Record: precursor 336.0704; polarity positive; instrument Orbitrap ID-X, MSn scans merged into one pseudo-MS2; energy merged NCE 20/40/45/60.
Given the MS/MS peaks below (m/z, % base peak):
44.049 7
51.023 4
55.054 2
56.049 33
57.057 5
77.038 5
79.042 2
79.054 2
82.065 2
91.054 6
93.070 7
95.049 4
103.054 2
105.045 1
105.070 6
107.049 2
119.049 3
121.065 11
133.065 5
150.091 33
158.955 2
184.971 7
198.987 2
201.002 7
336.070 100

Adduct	[M+H]+
Formula	C15H18BrN3O
Name	4-bromo-1-{[1-(2-phenoxyethyl)azetidin-3-yl]methyl}-1H-pyrazole
Smiles	Brc1cnn(CC2CN(CCOc3ccccc3)C2)c1
